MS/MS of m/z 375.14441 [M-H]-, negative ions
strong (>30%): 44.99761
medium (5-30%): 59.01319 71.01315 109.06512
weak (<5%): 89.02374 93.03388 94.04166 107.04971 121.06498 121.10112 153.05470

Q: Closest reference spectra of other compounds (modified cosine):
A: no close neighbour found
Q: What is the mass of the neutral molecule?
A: 376.1522
Q: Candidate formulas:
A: C20H24O7 (-1.4 ppm), C15H24F4O6 (+2.1 ppm), C9H20F4N10S (-3.3 ppm), C21H28O2S2 (-3.7 ppm), C14H30Cl2N2O5 (-4.0 ppm); 55 CHNOPSFCl formulas within 5 ppm
Q: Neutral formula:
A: C20H24O7
Q: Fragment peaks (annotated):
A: 71.01315 C3H3O2-, 59.01319 C2H3O2-, 44.99761 CHO2-
Q: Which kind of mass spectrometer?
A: Orbitrap ID-X
Q: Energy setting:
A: NCE 60%
